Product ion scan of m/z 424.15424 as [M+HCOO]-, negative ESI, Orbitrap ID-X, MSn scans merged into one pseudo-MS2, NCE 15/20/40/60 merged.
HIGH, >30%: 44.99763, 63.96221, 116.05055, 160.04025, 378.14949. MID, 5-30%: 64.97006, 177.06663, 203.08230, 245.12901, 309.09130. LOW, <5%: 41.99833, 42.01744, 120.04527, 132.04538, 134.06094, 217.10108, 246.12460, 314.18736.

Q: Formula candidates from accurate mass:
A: C17H27ClFNO5 (-0.4 ppm), C18H25N3O4S (-1.4 ppm), C19H26FN3S2 (+2.2 ppm), C11H25N9O2S2 (-3.2 ppm); 46 CHNOPSFCl formulas within 5 ppm
Q: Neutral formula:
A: C18H25N3O4S
Q: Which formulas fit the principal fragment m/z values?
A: 378.14949 C18H24N3O4S-; 160.04025 C9H6NO2-; 63.96221 O2S-
Q: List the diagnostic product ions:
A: 41.99833 = cyanate
Q: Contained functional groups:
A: amide; sulfone; tertiary amine; benzene ring; piperazine
Q: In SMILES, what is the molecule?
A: O=C(NCC(=O)N1CCN(C2CCS(=O)(=O)CC2)CC1)c1ccccc1
